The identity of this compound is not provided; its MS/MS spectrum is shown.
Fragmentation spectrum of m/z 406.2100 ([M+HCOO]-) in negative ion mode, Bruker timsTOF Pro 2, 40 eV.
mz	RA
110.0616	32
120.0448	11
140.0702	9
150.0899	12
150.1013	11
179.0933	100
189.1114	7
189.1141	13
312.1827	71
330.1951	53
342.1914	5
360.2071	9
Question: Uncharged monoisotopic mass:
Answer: 361.2114
Question: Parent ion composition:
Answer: C19H28N5O5-
Question: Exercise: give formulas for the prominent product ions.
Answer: 330.1951 C17H24N5O2-; 312.1827 C17H22N5O-; 189.1141 C10H13N4-; 179.0933 C8H11N4O-; 110.0616 C6H8NO-
Question: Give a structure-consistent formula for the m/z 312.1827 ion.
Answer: C17H22N5O-
Question: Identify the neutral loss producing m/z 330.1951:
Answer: C2H4O3
Question: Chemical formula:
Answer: C18H27N5O3
Question: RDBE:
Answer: 8
Question: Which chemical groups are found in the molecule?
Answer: amide; alcohol; aniline nitrogen; pyrrolidine; pyrimidine
Question: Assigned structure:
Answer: CN(C)c1cc(N2CC(O)CC2CNC(=O)CC2=CCOCC2)ncn1
